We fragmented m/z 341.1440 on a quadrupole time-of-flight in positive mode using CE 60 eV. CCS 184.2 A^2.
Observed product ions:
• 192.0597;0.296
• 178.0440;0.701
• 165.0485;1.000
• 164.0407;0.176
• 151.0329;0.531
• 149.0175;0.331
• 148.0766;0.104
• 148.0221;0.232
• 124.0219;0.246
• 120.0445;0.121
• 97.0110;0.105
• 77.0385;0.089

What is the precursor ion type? [M+H]+
Monoisotopic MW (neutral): 340.1358
PRECURSOR_FORMULA: C18H21N4OS+
m/z 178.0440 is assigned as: C8H8N3S+
Proposed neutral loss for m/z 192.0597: C9H11NO
Any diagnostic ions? 77.0385 = phenyl
Which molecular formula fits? C18H20N4OS
Degrees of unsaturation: 11
Structure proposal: COc1cccc(N2CCN(c3ncnc4c(C)csc34)CC2)c1
